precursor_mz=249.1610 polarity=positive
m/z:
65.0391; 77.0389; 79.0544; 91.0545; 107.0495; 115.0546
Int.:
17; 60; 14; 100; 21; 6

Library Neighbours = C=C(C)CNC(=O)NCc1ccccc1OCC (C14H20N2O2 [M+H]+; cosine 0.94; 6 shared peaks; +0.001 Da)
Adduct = [M+H]+
Formula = C14H20N2O2
Precursor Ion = C14H21N2O2+
Diagnostic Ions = 91.0545 = benzyl/tropylium, 77.0389 = phenyl
Groups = lactam, secondary amine, benzene ring
Smiles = C(NC1CCC(=O)NC1)c1ccccc1OCC
Instrument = Bruker timsTOF Pro 2
Collision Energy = 60 eV
Ccs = 153.0
